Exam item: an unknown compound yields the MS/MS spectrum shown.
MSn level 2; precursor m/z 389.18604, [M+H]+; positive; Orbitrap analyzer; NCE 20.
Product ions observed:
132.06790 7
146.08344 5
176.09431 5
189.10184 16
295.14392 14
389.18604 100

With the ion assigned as [M+H]+, the free molecule has mass 389.18604 - 1.0073 = 388.1788.
At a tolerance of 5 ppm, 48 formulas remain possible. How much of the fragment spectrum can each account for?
C24H24N2O3 +0.2 ppm, 100%
C14H22F2N8O3 +1.2 ppm, 100%
C17H24N8OS -1.6 ppm, 100%
C11H27Cl2FN10 +1.6 ppm, 100%
Fragment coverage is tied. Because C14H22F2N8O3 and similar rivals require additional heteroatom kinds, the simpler C24H24N2O3 is chosen (+0.2 ppm; RDBE 14).
Observed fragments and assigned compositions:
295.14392 C18H19N2O2+, loss of C6H6O
189.10184 C11H13N2O+, loss of C13H12O2
176.09431 C10H12N2O+, loss of C14H13O2
146.08344 C9H10N2+, loss of C15H15O3
132.06790 C8H8N2+, loss of C16H17O3
Fragment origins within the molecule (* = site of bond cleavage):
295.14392 *Cc1nc2ccccc2n1CC(O)COc1ccc(C)cc1
189.10184 *Cc1nc2ccccc2n1CC(O)C*
146.08344 *Cc1nc2ccccc2n1C*
All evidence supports C24H24N2O3 with the connectivity Cc1ccc(OCC(O)Cn2c(COc3ccccc3)nc3ccccc32)cc1.
No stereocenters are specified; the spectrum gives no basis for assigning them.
